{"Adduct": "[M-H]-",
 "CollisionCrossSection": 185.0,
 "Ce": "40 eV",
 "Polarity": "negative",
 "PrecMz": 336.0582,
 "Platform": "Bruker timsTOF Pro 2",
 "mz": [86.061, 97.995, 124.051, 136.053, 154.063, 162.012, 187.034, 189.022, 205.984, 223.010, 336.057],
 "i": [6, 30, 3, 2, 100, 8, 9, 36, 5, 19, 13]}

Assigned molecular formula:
C15H16ClN3O2S
Structure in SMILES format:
O=C(Nc1ncc(Cc2ccccc2Cl)s1)N1CCOCC1
